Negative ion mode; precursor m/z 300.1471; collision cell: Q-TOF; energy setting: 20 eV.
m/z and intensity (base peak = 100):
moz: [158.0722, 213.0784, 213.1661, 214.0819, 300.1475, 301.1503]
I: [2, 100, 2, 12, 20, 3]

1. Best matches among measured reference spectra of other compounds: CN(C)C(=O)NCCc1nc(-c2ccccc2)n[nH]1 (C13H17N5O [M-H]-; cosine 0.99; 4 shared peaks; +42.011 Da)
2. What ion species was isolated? [M-H]-
3. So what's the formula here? C15H19N5O2
4. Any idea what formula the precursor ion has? C15H18N5O2-
5. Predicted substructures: urea, benzene ring, morpholine
6. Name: N-[2-(3-phenyl-1H-1,2,4-triazol-5-yl)ethyl]morpholine-4-carboxamide
7. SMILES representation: O=C(NCCc1nc(-c2ccccc2)n[nH]1)N1CCOCC1
